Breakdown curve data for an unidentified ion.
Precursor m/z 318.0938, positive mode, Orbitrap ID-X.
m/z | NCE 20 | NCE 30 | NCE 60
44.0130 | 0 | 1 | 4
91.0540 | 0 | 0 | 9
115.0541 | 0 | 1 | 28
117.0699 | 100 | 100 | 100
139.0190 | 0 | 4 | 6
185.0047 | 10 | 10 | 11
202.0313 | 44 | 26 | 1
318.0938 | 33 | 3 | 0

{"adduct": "[M+H]+", "formula": "C17H13F2NO3", "smiles": "O=C(NC1Cc2ccccc2C1)c1ccc2c(c1)OC(F)(F)O2"}
